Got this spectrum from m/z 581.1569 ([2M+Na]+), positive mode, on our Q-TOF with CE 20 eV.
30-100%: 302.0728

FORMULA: C10H12F3N3O3
PRECURSOR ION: C20H24F6N6NaO6+
